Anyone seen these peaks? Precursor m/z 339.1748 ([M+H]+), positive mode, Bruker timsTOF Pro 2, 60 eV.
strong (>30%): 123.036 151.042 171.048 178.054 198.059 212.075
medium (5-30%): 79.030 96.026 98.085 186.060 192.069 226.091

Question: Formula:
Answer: C15H20F2N6O
Question: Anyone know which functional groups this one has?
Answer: amide; aniline nitrogen
Question: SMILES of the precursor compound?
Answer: CC(C)C(=O)N1CCCN(c2ccc3nnc(C(F)F)n3n2)CC1
Question: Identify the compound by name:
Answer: 1-{4-[3-(difluoromethyl)-[1,2,4]triazolo[4,3-b]pyridazin-6-yl]-1,4-diazepan-1-yl}-2-methylpropan-1-one
